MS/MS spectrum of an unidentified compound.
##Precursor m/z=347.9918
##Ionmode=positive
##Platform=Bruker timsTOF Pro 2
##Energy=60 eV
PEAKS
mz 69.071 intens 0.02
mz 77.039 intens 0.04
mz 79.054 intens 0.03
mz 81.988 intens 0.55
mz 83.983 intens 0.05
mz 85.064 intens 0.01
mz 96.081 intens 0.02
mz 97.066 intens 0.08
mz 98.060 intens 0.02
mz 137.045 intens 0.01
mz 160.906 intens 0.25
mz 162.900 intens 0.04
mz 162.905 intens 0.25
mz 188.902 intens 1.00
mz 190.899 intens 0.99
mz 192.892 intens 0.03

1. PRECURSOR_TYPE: [M+H]+
2. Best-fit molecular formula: C12H14BrNO4S
3. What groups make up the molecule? carboxylic acid; amide; thiophene; aryl bromide
4. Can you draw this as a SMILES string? O=C(NCC1(C(=O)O)CCOCC1)c1csc(Br)c1
